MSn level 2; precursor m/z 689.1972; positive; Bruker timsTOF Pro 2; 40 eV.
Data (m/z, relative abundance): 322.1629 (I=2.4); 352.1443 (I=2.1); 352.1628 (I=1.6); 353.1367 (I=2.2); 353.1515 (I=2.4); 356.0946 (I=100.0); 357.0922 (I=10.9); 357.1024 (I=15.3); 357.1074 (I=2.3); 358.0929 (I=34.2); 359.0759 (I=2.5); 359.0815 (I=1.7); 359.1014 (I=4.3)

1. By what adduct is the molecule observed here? [2M+Na]+
2. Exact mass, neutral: 333.1044
3. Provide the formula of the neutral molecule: C17H17ClFN3O
4. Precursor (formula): C34H34Cl2F2N6NaO2+
